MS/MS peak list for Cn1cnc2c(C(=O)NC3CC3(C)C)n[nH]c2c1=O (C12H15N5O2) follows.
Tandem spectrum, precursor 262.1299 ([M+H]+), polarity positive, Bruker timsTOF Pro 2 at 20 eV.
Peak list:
<pre>
86.0968[86]
176.0576[24]
177.0412[999]
194.0679[298]
195.0528[20]
206.0680[104]
244.1200[49]
262.1305[140]
</pre>
CCS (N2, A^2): 159.1
